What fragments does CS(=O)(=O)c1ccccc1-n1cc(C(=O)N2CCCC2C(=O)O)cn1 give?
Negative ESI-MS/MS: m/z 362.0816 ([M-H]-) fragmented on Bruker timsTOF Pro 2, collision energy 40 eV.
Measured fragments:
{"mz_values": [92.0497, 107.0370, 114.0551, 155.0038, 156.0119, 180.0119, 220.0068, 221.0390],
 "intensity_values": [24, 39, 39, 25, 50, 100, 91, 31],
 "label": ["", "", "C5H8NO2-", "", "", "", "C10H6NO3S-", "C10H9N2O2S-"]}
CCS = 247.7
